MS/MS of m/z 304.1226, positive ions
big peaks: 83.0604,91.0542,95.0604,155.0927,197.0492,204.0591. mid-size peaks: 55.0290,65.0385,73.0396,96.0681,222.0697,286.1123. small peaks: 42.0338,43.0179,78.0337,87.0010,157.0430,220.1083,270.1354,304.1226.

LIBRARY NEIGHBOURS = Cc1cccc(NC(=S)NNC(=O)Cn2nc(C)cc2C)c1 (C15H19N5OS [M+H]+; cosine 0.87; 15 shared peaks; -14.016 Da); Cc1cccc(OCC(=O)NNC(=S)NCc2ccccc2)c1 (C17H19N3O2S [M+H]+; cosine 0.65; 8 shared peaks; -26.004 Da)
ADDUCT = [M+H]+
FORMULA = C14H17N5OS
FRAGMENTS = 204.0591 C10H10N3S+, 155.0927 C6H11N4O+, 95.0604 C5H7N2+, 91.0542 C7H7+, 83.0604 C4H7N2+
GROUPS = amide; benzene ring; pyrazole
SMILES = c1(C)ccn(CC(=O)NNC(=S)NCc2ccccc2)n1
INSTRUMENT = Orbitrap ID-X, MSn scans merged into one pseudo-MS2
COLLISION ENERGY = NCE 15/20/40/60 merged
